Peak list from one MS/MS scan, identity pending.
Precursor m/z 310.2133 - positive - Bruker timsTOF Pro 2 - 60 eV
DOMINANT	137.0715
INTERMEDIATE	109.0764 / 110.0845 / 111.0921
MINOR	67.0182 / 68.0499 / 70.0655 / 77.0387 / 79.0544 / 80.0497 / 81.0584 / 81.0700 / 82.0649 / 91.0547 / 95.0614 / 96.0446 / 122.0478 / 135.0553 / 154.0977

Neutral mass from [M+H]+: 310.2133 - 1.0073 = 309.2060 Da.
Filtering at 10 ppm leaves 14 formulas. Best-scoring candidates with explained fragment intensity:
C16H27N3O3 +2.5 ppm, 97%
C14H24FN7 -5.5 ppm, 34%
C10H28N7O2P +5.9 ppm, 28%
C9H24FN9O2 +7.5 ppm, 29%
C11H25F2N7O -9.2 ppm, 29%
The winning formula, C16H27N3O3, shows a +2.5 ppm deviation and RDBE 5.
So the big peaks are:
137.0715 C7H9N2O+, loss of C9H19NO2
111.0921 C6H11N2+, loss of C10H17NO3
110.0845 C6H10N2+, loss of C10H18NO3
109.0764 C6H9N2+, loss of C10H19NO3
79.0544 C6H7+, loss of C10H21N3O3
Result: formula C16H27N3O3, SMILES CCOC1CC(O)(CNC(=O)c2c(C)nn(C)c2C)C1(C)C
